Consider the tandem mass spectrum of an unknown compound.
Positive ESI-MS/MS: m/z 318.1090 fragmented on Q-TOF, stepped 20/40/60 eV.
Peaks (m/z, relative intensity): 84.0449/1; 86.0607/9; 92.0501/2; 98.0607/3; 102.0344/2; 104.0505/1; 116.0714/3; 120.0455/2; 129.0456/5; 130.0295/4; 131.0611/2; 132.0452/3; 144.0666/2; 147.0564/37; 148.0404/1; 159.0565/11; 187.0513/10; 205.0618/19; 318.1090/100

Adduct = [M+H]+
Formula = C15H15N3O5
Smiles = OC(=O)C1COCCN1C(=O)Cn1cnc2ccccc2c1=O
